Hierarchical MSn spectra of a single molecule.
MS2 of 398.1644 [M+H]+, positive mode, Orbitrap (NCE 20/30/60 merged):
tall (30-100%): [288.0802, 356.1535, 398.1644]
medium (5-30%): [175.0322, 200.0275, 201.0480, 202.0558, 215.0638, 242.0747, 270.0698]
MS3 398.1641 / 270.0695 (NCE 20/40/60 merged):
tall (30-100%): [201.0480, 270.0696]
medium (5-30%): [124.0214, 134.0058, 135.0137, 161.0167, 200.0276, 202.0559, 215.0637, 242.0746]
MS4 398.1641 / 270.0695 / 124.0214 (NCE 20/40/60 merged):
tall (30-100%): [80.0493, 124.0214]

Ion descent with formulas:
C20H24N5O2S+, minus C6H12N2O gives C14H12N3OS+
{"formula": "C20H23N5O2S", "smiles": "CC(=O)N1CCN(C(=O)c2cc(C(C)C)n(-c3nc4ccccc4s3)n2)CC1"}
